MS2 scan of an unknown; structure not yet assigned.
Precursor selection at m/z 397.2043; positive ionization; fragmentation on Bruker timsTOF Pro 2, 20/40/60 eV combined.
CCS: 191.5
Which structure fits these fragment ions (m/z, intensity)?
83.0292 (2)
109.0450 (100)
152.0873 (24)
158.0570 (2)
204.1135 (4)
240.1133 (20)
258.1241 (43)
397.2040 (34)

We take [M+H]+, so the intact neutral weighs 397.2043 - 1.0073 = 396.1970 Da.
79 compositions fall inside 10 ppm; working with C22H25FN4O2 (+2.2 ppm; RDBE 12).
Interpretation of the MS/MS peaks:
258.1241 C14H16N3O2+, loss of C8H10FN
240.1133 C14H14N3O+, loss of C8H12FNO
204.1135 C11H14N3O+, loss of C11H12FNO
152.0873 C9H11FN+, loss of C13H15N3O2
109.0450 C7H6F+, loss of C15H20N4O2; fluorobenzyl
Annotation: Cc1c(NC(=O)CCN(C)Cc2ccc(F)cc2)c(=O)n(-c2ccccc2)n1C, C22H25FN4O2
